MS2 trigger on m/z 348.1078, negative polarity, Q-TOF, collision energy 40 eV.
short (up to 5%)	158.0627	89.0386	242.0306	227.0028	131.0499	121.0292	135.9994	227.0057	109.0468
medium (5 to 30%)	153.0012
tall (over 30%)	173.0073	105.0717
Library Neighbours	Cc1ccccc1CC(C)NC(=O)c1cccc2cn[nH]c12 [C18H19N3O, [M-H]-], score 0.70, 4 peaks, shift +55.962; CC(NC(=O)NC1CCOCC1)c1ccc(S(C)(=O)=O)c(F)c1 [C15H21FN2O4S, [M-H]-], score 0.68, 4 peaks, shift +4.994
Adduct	[M-H]-
Neutral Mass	349.1148
Candidate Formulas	C18H20FNO3S (+0.8 ppm), C12H26Cl2FN3OS (-2.0 ppm), C13H16ClN9O (-4.5 ppm); 79 CHNOPSFCl formulas within 10 ppm
Formula	C18H20FNO3S
Rdbe	9
Smiles	Cc1cccc(CC(=O)NC(C)c2ccc(S(C)(=O)=O)c(F)c2)c1
